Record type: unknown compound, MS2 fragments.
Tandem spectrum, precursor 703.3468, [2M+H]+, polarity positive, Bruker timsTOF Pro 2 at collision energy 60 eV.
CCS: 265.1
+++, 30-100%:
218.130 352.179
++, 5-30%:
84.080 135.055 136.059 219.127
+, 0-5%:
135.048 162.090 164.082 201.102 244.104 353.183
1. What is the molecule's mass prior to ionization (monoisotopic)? 351.1695
2. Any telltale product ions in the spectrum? 84.080 = tetrahydropyridinium (piperidine type)
3. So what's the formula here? C19H21N5O2
4. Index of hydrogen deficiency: 12
5. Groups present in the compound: amide, benzene ring, piperidine, imidazole, pyrazole
6. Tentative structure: O=C(c1n[nH]c2c1CCC2)N1CCC(n2c(=O)[nH]c3ccccc32)CC1
